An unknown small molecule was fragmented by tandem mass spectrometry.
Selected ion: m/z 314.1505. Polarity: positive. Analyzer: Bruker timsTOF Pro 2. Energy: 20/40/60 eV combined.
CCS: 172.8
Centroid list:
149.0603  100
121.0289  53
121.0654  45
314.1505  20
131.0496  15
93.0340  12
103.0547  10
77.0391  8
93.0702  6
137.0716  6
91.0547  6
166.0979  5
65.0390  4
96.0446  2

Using [M+H]+, the arithmetic 314.1505 - 1.0073 gives 313.1432 Da for M.
A 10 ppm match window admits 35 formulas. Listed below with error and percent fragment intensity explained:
C10H19N9OS -0.3 ppm, 100%
C14H20FN3O4 -1.8 ppm, 100%
C17H19N3O3 +1.9 ppm, 100%
Coverage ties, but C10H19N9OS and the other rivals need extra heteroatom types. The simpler C17H19N3O3 is right (+1.9 ppm; RDBE 10).
Proposed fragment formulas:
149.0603 C9H9O2+, loss of C8H11N3O
131.0496 C9H7O+, loss of C8H13N3O2
121.0654 C8H9O+, loss of C9H11N3O2
121.0289 C7H5O2+, loss of C10H15N3O
93.0340 C6H5O+, loss of C11H15N3O2
Fragment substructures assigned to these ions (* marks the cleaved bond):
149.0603 *C(=O)c1ccccc1OCC
121.0654 *c1ccccc1OCC
121.0289 *Oc1ccccc1C(*)=O
93.0340 *Oc1ccccc1*
The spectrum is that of 7-(2-ethoxybenzoyl)-3-methyl-3H,4H,5H,6H,7H,8H-pyrido[3,4-d]pyrimidin-4-one, C17H19N3O3, SMILES CCOc1ccccc1C(=O)N1CCc2c(ncn(C)c2=O)C1.
